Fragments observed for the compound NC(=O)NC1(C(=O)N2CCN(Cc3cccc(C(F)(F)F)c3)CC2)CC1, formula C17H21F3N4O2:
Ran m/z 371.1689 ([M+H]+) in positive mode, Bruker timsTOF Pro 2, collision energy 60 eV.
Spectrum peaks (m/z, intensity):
+++ (>30%) | 159.0420
++ (5-30%) | 85.0765 99.0558 109.0451
+ (<5%) | 245.1271
Collision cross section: 177.7
